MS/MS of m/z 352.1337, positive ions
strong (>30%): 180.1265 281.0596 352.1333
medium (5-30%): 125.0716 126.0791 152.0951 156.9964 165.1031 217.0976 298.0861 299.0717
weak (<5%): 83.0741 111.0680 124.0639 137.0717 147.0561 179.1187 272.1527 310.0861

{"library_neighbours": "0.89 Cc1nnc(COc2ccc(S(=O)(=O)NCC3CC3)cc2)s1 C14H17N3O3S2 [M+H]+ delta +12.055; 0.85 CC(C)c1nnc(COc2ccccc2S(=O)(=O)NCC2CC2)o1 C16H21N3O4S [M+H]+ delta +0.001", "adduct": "[M+H]+", "neutral_mass": "351.1253", "candidate_formulas": "C13H22FN3O5S (0.0 ppm), C16H21N3O4S (+3.3 ppm), C16H22ClN5S (-5.8 ppm), C8H20ClF2N7O4 (+8.8 ppm); 73 CHNOPSFCl formulas within 10 ppm", "formula": "C16H21N3O4S", "fragments": "298.0861 C12H16N3O4S+, 281.0596 C12H13N2O4S+, 217.0976 C12H13N2O2+", "smiles": "CC(C)c1nnc(COc2ccc(S(=O)(=O)NCC3CC3)cc2)o1", "name": "N-(cyclopropylmethyl)-4-{[5-(propan-2-yl)-1,3,4-oxadiazol-2-yl]methoxy}benzene-1-sulfonamide", "instrument": "Bruker timsTOF Pro 2", "collision_energy": "20 eV", "ccs": "189.8"}
